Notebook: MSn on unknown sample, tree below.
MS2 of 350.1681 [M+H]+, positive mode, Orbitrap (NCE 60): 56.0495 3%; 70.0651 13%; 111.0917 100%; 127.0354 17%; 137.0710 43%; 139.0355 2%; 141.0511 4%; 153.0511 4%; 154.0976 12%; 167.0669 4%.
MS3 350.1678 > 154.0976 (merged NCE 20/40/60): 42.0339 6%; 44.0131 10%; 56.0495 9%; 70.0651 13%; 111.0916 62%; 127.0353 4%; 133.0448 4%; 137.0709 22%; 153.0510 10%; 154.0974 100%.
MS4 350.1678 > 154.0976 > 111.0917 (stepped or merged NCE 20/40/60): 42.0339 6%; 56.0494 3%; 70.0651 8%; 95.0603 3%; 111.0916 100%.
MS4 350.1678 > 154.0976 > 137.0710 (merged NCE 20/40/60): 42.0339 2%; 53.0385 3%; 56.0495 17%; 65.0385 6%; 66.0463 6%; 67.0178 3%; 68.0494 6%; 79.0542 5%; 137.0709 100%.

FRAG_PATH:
C18H22F2N3O2+ -(C11H10F2O)-> C7H12N3O+ -(CHNO)-> C6H11N2+
C18H22F2N3O2+ -(C11H10F2O)-> C7H12N3O+ -(H3N)-> C7H9N2O+
Formula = C18H21F2N3O2
Smiles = C(=O)(NC1(c2ccc(F)cc2F)CCOCC1)c1c(C)nn(C)c1C
